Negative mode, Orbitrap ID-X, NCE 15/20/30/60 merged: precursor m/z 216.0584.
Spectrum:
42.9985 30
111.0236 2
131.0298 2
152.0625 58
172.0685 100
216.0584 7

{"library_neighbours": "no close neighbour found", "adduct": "[M-H]-", "candidate_formulas": "C13H12ClN (-0.7 ppm), C11H8FN3O (+2.5 ppm), C8H9F2N3O2 (-2.8 ppm)", "formula": "C8H9F2N3O2", "fragments": "172.0685 C7H8F2N3-, 152.0625 C7H7FN3-", "smiles": "O=C(O)C1CCc2nnc(C(F)F)n2C1"}
